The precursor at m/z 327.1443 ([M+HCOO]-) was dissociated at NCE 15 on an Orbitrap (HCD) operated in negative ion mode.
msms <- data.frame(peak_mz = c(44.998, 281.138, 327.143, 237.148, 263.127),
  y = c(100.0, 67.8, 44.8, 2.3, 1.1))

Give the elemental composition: C15H22O5. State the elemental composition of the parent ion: C16H23O7-. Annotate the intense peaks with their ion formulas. 281.138 C15H21O5-; 44.998 CHO2-. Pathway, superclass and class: Terpenoids; Sesquiterpenoids; Lactarane sesquiterpenoids. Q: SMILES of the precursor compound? CC1(CO)CC2C(O)C3=C(CC(C)(O)C2C1)C(=O)OC3. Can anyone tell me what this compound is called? Lactarorufin B. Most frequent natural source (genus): Lactarius.
